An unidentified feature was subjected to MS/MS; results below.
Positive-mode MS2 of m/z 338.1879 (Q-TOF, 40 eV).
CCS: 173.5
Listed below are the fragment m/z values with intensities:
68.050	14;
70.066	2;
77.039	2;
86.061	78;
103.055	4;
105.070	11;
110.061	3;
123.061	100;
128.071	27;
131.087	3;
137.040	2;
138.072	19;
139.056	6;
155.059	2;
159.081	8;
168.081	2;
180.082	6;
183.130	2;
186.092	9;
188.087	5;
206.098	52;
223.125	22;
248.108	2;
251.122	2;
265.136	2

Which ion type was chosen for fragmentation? [M+H]+. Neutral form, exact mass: 337.1802. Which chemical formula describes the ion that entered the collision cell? C17H25FN3O3+. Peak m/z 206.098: C12H13FNO+. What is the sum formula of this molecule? C17H24FN3O3. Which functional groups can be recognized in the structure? amide; alcohol; tertiary amine; benzene ring; pyrrolidine; aryl fluoride. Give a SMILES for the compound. N1(C(C)=O)CC(O)CC1C(=O)NCc1ccc(F)c(CN(C)C)c1. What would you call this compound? (2R,4R)-1-acetyl-N-({3-[(dimethylamino)methyl]-4-fluorophenyl}methyl)-4-hydroxypyrrolidine-2-carboxamide.
